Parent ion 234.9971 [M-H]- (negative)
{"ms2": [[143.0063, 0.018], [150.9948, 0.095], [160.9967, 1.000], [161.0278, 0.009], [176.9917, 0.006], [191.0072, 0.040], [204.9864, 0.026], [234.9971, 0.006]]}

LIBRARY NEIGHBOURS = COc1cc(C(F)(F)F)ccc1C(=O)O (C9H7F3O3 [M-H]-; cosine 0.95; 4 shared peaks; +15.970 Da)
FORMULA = C9H7ClF2O3
FRAGMENTS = 191.0072 C8H6ClF2O-; 160.9967 C7H4ClF2-; 150.9948 C8H4ClO-
SMILES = COc1ccc(Cl)cc1C(F)(F)C(=O)O
INSTRUMENT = Orbitrap ID-X
COLLISION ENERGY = NCE 20
